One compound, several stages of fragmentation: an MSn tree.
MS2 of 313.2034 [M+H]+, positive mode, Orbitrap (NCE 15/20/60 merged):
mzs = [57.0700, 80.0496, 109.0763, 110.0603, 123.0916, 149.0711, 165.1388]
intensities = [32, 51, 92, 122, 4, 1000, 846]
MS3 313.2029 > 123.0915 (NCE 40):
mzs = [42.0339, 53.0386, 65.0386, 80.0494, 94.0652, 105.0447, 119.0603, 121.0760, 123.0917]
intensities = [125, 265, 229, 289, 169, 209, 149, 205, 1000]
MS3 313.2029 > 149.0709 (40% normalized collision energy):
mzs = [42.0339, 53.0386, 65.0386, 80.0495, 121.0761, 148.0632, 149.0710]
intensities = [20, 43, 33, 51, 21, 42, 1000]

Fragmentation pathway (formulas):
C18H25N4O+ -(C11H14N2O)-> C7H11N2+
C18H25N4O+ -(C10H16N2)-> C8H9N2O+
Formula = C18H24N4O
Smiles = Cc1cc(NC(=O)N(Cc2ccccn2)CC(C)C)cc(C)n1
